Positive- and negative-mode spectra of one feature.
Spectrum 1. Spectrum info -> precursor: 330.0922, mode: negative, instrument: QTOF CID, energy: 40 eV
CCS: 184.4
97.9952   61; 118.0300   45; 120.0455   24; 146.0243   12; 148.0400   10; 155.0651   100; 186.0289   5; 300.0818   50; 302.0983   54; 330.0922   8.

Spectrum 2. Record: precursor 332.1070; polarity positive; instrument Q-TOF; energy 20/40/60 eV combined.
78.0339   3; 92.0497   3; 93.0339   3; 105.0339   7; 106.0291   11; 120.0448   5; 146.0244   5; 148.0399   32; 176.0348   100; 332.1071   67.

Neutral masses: 331.0995 from 330.0922 as [M-H]-; 331.0997 from 332.1070 as [M+H]+.
1. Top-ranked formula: C16H17N3O3S
2. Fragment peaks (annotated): from the [M-H]- precursor, 302.0983 C15H16N3O2S-, 300.0818 C15H14N3O2S-, 155.0651 C7H11N2S-, 118.0300 C7H4NO-, 97.9952 C3H2N2S-
3. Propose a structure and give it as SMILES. CC(C)(C)c1csc(NC(=O)c2cccc3c2OCC(=O)N3)n1
